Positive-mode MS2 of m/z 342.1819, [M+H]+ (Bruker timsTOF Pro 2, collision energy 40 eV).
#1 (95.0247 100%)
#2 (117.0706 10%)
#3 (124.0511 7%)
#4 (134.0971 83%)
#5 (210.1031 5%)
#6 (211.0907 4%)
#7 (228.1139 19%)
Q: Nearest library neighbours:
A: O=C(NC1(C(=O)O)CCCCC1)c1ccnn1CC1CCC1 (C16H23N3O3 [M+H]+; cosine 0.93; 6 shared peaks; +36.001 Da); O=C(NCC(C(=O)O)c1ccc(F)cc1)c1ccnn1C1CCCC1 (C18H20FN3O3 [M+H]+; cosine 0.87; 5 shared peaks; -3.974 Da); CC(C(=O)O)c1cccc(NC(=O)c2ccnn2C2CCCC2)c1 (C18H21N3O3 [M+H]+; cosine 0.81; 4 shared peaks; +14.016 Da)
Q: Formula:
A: C19H23N3O3
Q: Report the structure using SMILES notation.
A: CC(CNC(=O)c1ccnn1C1CCCC1)(C(=O)O)c1ccccc1
